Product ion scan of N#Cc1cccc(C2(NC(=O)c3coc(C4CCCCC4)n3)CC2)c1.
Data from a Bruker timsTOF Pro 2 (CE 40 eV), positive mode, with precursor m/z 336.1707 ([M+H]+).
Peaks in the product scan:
```text
80.050: 4 "C5H6N+"
81.071: 3 "C6H9+"
83.086: 17 "C6H11+"
93.071: 5
95.086: 37
96.009: 44 "C4H2NO2+"
115.055: 13 "C9H7+"
116.050: 4 "C8H6N+"
122.097: 8 "C8H12N+"
140.050: 5 "C10H6N+"
142.065: 8 "C10H8N+"
150.092: 57 "C9H12NO+"
178.087: 100 "C10H12NO2+"
196.098: 9
```
